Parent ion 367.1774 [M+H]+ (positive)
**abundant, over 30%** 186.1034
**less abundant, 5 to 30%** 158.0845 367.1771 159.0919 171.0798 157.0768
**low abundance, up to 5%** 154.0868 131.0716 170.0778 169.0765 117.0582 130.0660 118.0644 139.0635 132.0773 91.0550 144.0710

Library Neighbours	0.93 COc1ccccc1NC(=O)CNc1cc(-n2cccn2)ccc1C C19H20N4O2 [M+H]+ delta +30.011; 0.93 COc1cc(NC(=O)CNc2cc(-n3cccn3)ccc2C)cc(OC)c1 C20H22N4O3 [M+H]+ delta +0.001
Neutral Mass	366.1692
Formula	C20H22N4O3
Fragments	186.1034 C11H12N3+; 159.0919 C10H11N2+; 158.0845 C10H10N2+; 157.0768 C10H9N2+; 154.0868 C8H12NO2+
Smiles	COc1ccc(OC)c(NC(=O)CNc2cc(-n3cccn3)ccc2C)c1
Instrument	Bruker timsTOF Pro 2
Collision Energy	20/40/60 eV combined
Ccs	181.3
